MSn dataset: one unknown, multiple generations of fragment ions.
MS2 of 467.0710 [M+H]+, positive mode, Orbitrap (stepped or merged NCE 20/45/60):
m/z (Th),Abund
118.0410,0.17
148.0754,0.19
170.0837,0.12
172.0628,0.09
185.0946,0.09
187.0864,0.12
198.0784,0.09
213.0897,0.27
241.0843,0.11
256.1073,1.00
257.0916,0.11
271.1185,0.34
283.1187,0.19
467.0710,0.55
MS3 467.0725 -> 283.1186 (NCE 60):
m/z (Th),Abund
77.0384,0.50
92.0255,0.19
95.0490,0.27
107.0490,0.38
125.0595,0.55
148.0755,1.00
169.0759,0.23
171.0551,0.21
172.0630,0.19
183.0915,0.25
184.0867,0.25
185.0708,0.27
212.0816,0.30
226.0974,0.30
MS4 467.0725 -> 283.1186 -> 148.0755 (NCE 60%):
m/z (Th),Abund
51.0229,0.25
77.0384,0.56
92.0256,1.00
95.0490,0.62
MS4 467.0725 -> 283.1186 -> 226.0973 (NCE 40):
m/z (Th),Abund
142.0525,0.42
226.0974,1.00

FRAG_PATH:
C22H20BrN4O3+ -(C7H5BrO)-> C15H15N4O2+
{"formula": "C22H19BrN4O3", "smiles": "COc1cccc(-n2nc3c(=O)n(CC(=O)c4ccc(Br)cc4)nc(C)c3c2C)c1"}
